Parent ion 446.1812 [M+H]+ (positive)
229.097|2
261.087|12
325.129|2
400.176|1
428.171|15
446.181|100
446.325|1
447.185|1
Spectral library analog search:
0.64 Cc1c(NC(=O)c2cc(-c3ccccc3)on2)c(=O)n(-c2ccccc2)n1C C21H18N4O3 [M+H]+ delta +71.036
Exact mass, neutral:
445.1750
Possible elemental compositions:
C13H29Cl2F4N7O (-1.7 ppm), C24H23N5O4 (-2.4 ppm), C17H28F4N3O4P (-3.2 ppm), C21H24FN5O5 (-5.0 ppm); 88 CHNOPSFCl formulas within 5 ppm
Formula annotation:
C24H23N5O4
Fragment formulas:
428.171 C24H22N5O3+
Losses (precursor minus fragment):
H2O (water) to 428.171
Structure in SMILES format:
CCOc1ccc(-n2ccc(=O)c(C(=O)Nc3c(C)n(C)n(-c4ccccc4)c3=O)n2)cc1
Instrument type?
Orbitrap ID-X
Energy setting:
20% (normalized)
